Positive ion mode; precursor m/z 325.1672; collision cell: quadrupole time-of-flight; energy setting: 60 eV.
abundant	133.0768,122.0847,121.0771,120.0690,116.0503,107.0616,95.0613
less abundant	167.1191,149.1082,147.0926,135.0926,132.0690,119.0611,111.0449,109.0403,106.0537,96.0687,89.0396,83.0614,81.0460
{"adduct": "[M+H]+", "formula": "C18H20N4O2", "smiles": "c1(C2OCCCC2C(=O)NCc2cccc(C#N)c2)nccn1C"}
